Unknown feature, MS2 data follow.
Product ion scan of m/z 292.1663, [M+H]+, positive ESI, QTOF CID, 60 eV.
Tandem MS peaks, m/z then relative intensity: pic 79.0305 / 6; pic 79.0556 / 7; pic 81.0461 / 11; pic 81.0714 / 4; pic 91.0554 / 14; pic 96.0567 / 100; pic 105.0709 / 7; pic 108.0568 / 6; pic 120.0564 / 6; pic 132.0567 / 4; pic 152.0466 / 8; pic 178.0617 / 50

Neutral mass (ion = [M+H]+): 292.1663 - 1.0073 = 291.1590 Da.
Considering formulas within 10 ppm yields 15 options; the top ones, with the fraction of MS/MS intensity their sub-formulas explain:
C8H21N9OS +0.2 ppm, 95%
C12H22FN3O4 -1.4 ppm, 100%
C15H21N3O3 +2.5 ppm, 100%
Coverage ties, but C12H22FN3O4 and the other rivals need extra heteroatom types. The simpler C15H21N3O3 is right (+2.5 ppm; RDBE 7).
Interpreting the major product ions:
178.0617 C8H8N3O2+, loss of C7H14O
152.0466 C6H6N3O2+, loss of C9H16O
105.0709 C8H9+, loss of C7H13N3O3
96.0567 C4H6N3+, loss of C11H16O3
91.0554 C7H7+, loss of C8H15N3O3
81.0461 C4H5N2+, loss of C11H17NO3
79.0556 C6H7+, loss of C9H15N3O3
Bond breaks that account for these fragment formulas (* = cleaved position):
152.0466 *C(=O)Cn1ccc(NC(*)=O)n1
96.0567 *Cn1ccc(N*)n1
81.0461 *Cn1ccc(*)n1
Annotation: O=C(O)Cn1ccc(NC(=O)C2CC2C2CCCCC2)n1, C15H21N3O3
